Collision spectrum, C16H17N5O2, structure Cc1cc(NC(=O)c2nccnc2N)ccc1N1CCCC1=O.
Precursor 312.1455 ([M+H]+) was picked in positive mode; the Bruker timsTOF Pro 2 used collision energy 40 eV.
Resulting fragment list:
Ion m/z | Abundance | label
94.0409 | 1000 | C4H4N3+
106.0661 | 57 | C7H8N+
112.0518 | 29 | 
122.0358 | 105 | C5H4N3O+
174.0926 | 34 | C11H12NO+
191.1192 | 206 | C11H15N2O+
294.1363 | 176 | C16H16N5O+
